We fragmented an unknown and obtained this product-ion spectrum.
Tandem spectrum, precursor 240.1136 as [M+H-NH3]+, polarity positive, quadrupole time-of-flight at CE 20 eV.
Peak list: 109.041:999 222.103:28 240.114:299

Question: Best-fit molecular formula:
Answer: C14H16N4O
Question: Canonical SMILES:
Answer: Cn1cnc(C(=O)NC2Cc3ccccc3C2N)c1
Question: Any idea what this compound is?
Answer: N-[(1R,2R)-1-amino-2,3-dihydro-1H-inden-2-yl]-1-methyl-1H-imidazole-4-carboxamide
